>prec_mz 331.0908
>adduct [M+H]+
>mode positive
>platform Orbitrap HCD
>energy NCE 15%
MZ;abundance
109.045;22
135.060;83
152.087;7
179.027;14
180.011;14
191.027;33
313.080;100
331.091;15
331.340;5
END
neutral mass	330.0838
precursor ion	C17H16FN2O2S+
fragments	313.080 C17H14FN2OS+, 191.027 C9H7N2OS+, 135.060 C9H8F+
neutral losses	H2O (water) to 313.080
diagnostic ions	109.045 = fluorobenzyl
formula	C17H15FN2O2S
rdbe	11
groups	amide, alcohol, benzene ring, aryl fluoride
smiles	O=C(NCC(CO)c1ccc(F)cc1)c1nsc2ccccc12
